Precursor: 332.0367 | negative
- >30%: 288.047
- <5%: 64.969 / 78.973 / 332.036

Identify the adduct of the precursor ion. [M-H]-
Formulas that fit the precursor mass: C13H16ClNO5S (+0.6 ppm), C17H5F2N5O (-6.7 ppm), C11H13ClFN5O2S (-6.8 ppm); 91 CHNOPSFCl formulas within 10 ppm
Which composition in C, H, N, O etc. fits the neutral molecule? C13H16ClNO5S
Which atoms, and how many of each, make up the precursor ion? C13H15ClNO5S-
Which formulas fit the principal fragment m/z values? 288.047 C12H15ClNO3S-
Output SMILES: Cc1cccc(Cl)c1S(=O)(=O)N1CCOCC1CC(=O)O
MS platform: Bruker timsTOF Pro 2
Collision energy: stepped 20/40/60 eV
Collision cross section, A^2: 168.2
